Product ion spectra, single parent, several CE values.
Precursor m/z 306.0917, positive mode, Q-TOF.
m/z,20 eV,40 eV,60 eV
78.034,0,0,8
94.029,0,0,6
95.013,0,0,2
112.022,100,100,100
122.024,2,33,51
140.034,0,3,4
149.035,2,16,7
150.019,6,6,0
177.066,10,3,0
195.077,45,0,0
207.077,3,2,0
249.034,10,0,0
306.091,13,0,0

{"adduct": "[M+H]+", "formula": "C14H15N3O3S", "smiles": "CCN(CCc1nccs1)C(=O)c1ccc(C(=O)O)cn1"}
